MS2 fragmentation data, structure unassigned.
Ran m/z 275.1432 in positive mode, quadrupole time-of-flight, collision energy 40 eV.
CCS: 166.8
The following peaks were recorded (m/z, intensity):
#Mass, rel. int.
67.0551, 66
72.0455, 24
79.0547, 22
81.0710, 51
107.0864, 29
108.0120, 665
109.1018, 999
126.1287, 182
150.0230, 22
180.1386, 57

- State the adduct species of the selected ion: [M+H]+
- Interpreted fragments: 126.1287 C8H16N+, 109.1018 C8H13+, 108.0120 C2H6NO2S+
- Composition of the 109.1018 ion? C8H13+
- Which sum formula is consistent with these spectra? C12H22N2O3S
- double_bond_equivalents: 3
- Can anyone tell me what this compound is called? N-({bicyclo[2.2.1]heptan-2-yl}methyl)-3-methanesulfonamidopropanamide
- Write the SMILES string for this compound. CS(=O)(=O)NCCC(=O)NCC1CC2CCC1C2
